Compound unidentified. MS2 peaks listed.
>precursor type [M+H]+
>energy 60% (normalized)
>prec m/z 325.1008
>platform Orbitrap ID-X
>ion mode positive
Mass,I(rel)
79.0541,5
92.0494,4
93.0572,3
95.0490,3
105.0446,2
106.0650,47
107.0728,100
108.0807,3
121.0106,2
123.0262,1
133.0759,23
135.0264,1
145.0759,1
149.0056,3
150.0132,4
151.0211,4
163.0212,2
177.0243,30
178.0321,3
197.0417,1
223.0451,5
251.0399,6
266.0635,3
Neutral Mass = 324.0932
Precursor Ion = C18H17N2O2S+
Fragments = 251.0399 C15H9NOS+, 177.0243 C9H7NOS+, 151.0211 C8H7OS+, 133.0759 C8H9N2+, 107.0728 C7H9N+, 106.0650 C7H8N+, 92.0494 C6H6N+, 79.0541 C6H7+
Formula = C18H16N2O2S
Smiles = CC(=O)Oc1c(C=NN(C)c2ccccc2)sc2ccccc12
